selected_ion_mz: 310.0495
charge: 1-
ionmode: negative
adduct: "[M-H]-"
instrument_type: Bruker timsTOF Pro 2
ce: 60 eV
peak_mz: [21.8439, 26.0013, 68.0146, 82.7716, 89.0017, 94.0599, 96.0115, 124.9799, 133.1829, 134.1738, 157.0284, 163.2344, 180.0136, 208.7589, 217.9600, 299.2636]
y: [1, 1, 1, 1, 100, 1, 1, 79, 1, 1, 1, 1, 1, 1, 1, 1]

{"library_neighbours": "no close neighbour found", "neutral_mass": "311.0561", "formula": "C14H14ClNO5", "fragments": "124.9799 C6H2ClO-; 89.0017 C6HO-", "rdbe": "8", "smiles": "O=C(O)C1CCCN(C(=O)c2cc(Cl)c3c(c2)OCO3)C1"}
